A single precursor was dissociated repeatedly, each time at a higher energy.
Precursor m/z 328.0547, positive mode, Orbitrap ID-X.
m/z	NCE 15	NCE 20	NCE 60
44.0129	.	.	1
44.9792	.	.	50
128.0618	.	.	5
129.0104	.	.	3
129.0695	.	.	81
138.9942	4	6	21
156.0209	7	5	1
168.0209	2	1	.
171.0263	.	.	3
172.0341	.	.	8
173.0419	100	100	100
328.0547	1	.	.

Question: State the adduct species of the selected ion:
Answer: [M+H]+
Question: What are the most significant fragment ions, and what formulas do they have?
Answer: 173.0419 C11H9S+; 138.9942 C7H4ClO+
Question: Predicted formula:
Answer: C18H14ClNOS
Question: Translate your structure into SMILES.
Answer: O=C(NCc1ccccc1-c1ccsc1)c1cccc(Cl)c1
